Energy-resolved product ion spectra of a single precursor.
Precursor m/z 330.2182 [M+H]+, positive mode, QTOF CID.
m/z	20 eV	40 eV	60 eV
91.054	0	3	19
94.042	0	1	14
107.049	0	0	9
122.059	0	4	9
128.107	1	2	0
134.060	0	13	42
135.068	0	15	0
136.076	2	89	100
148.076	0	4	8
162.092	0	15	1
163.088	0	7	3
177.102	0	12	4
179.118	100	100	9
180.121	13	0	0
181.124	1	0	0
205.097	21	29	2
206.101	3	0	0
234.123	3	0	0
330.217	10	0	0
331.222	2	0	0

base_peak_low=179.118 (C10H15N2O+); base_peak_high=136.076 (C8H10NO+)
{"fragments": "205.097 C11H13N2O2+; 179.118 C10H15N2O+; 177.102 C10H13N2O+; 162.092 C10H12NO+; 136.076 C8H10NO+; 135.068 C8H9NO+; 134.060 C8H8NO+; 91.054 C7H7+", "formula": "C19H27N3O2", "name": "N-[(1-cyclopropylcyclobutyl)methyl]-4-(3-hydroxyphenyl)piperazine-1-carboxamide", "smiles": "O=C(NCC1(C2CC2)CCC1)N1CCN(c2cccc(O)c2)CC1"}
